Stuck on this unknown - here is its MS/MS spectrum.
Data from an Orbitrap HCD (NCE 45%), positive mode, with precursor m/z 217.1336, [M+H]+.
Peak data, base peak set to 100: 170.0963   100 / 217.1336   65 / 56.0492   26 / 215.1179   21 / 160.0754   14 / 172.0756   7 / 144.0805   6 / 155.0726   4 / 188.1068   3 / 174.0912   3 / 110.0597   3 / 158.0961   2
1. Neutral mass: 216.1263
2. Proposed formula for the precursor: C13H17N2O+
3. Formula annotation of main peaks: 170.0963 C12H12N+, 160.0754 C10H10NO+, 56.0492 C3H6N+
4. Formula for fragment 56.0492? C3H6N+
5. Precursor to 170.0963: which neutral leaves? CH5NO
6. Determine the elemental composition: C13H16N2O
7. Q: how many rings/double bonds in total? 7
8. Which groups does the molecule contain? lactam, secondary amine, benzene ring, piperidine
9. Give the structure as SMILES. Cc1ccc2c(c1)C1(CCNCC1)C(=O)N2
